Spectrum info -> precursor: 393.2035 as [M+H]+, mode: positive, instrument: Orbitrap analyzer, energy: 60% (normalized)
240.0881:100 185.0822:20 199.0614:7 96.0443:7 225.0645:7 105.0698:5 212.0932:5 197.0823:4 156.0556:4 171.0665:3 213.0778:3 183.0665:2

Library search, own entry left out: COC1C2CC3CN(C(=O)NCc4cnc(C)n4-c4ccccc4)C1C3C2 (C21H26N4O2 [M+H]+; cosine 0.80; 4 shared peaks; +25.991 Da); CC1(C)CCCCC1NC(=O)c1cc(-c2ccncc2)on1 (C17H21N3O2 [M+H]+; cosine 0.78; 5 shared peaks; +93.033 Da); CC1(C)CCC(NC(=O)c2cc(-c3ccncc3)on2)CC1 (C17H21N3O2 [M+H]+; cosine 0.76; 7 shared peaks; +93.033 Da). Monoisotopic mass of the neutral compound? 392.1961. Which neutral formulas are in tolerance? C21H24N6O2 (+0.4 ppm), C19H37O2PS2 (-2.6 ppm), C26H29FS (-3.0 ppm), C20H28F4O3 (-3.1 ppm); 44 CHNOPSFCl formulas within 5 ppm. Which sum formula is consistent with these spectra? C21H24N6O2. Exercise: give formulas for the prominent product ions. 240.0881 C12H10N5O+, 212.0932 C11H10N5+, 197.0823 C11H9N4+, 185.0822 C10H9N4+, 171.0665 C9H7N4+, 105.0698 C8H9+. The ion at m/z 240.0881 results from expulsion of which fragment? C9H15NO. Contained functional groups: methoxy; urea; pyridine; pyrrolidine; imidazole; pyrazole. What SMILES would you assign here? COC1C2CC3CN(C(=O)Nc4c(-c5cnn(C)c5)nc5ccccn45)C1C3C2.
